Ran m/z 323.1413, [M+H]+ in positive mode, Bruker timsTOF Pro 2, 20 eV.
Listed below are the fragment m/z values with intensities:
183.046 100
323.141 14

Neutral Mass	322.1329
Formula	C16H19FN2O4
Fragments	183.046 C9H8FO3+
Smiles	COc1ccc(F)c(C(=O)N2CCCC3C(=O)NCC32)c1OC
Name	(4aR,7aS)-1-(6-fluoro-2,3-dimethoxybenzoyl)-octahydro-1H-pyrrolo[3,4-b]pyridin-5-one
